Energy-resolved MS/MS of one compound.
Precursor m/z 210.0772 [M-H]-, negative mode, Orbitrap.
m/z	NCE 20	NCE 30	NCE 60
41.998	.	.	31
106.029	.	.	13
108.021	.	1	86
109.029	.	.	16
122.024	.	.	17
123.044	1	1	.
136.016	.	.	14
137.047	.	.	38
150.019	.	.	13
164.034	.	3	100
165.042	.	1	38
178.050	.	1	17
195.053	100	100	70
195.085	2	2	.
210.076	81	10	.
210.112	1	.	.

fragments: 178.050 C9H8NO3-; 165.042 C8H7NO3-; 164.034 C8H6NO3-; 150.019 C7H4NO3-; 137.047 C7H7NO2-; 136.016 C7H4O3-; 122.024 C6H4NO2-; 109.029 C6H5O2-
formula: C10H13NO4
class: Benzenoids > Phenols
name: Bryonamide B
smiles: COc1cc(C(=O)NCCO)ccc1O
